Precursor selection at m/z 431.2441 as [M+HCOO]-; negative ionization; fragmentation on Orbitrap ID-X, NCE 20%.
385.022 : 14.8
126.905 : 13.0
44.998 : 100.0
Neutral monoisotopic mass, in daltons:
386.2457
Predicted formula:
C24H34O4
Substructure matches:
alcohol, steroid-type tetracycle
What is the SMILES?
CC12CCC(O)CC1CCC1C2CCC2(C)C(c3ccc(=O)oc3)CCC12O
Title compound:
bufalin
Reported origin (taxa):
Bufo bufo, Bufo gargarizans, Bufo bankorensis
